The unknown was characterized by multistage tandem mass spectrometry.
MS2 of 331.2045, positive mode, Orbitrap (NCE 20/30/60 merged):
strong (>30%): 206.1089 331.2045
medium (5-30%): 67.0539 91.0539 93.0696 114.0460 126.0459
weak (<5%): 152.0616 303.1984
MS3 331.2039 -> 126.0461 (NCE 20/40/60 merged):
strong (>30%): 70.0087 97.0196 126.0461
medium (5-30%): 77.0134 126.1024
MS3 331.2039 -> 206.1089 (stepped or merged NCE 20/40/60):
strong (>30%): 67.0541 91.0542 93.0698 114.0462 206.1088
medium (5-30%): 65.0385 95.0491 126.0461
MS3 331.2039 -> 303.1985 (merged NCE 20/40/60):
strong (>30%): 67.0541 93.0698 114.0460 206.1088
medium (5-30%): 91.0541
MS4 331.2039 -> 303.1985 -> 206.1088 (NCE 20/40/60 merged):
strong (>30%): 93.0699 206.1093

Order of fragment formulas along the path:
C17H24FN6+ -(C12H19N3)-> C5H5FN3+
C17H24FN6+ -(C6H11N3)-> C11H13FN3+
C17H24FN6+ -(N2)-> C17H24FN4+ -(C6H11N)-> C11H13FN3+
Adduct: [M+H]+
Formula: C17H23FN6
Smiles: CC(C)(C)c1cn(C2CC3CCC(C2)N3c2ncncc2F)nn1
